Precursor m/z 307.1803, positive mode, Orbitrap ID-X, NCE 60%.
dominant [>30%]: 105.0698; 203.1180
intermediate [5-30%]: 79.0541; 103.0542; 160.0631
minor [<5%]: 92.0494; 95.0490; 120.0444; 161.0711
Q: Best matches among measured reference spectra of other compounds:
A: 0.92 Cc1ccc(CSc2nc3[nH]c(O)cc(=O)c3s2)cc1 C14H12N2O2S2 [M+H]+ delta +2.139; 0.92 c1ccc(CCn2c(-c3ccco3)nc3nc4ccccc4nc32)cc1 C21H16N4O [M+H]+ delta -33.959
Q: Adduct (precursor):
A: [M+H]+
Q: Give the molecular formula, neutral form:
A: C20H22N2O
Q: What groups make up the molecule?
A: benzene ring, pyrimidine
Q: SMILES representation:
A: CCCCc1nc2ccccc2c(=O)n1CCc1ccccc1
